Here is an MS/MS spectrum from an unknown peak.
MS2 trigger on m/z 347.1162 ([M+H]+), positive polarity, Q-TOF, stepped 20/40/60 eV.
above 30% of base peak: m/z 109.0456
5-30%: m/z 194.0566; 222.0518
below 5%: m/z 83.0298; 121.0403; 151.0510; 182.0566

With [M+H]+ as the ion type, we get M = 347.1162 - 1.0073 = 346.1089.
89 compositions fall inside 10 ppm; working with C16H15FN4O4 (+3.4 ppm; RDBE 11).
So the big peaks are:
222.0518 C9H8N3O4+, loss of C7H8FN
109.0456 C7H6F+, loss of C9H10N4O4; fluorobenzyl
Matched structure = 2-[5-cyano-3-(2-hydroxyethyl)-2,6-dioxo-1,2,3,6-tetrahydropyrimidin-1-yl]-N-[(4-fluorophenyl)methyl]acetamide, C16H15FN4O4, N#Cc1cn(CCO)c(=O)n(CC(=O)NCc2ccc(F)cc2)c1=O
